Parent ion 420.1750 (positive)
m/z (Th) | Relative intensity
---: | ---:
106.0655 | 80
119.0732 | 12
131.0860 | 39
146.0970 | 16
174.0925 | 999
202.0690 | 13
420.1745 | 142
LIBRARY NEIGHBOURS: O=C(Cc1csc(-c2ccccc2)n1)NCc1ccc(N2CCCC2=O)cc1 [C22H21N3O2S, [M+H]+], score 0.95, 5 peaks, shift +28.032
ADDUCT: [M+H]+
CANDIDATE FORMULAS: C24H25N3O2S (+2.3 ppm), C15H29Cl2F2N5O2 (+2.6 ppm), C13H31ClN5O6P (-5.5 ppm), C14H26F4N5O3P (-7.7 ppm); 145 CHNOPSFCl formulas within 10 ppm
FORMULA: C24H25N3O2S
FRAGMENTS: 174.0925 C11H12NO+, 131.0860 C10H11+, 106.0655 C7H8N+
GROUPS: amide, lactam, benzene ring, thiazole
SMILES: c1sc(-c2ccc(C)cc2C)nc1CC(=O)NCc1ccc(N2CCCC2=O)cc1
INSTRUMENT: Bruker timsTOF Pro 2
COLLISION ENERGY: stepped 20/40/60 eV
CCS: 198.5
